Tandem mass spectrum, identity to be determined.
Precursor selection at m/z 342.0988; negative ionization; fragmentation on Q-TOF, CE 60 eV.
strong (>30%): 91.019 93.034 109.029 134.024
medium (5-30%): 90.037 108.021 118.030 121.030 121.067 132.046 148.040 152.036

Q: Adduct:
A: [M-H]-
Q: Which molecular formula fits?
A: C18H17NO6
Q: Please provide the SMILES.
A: O=C(O)COc1ccc(CCNC(=O)c2cccc3c2OCO3)cc1
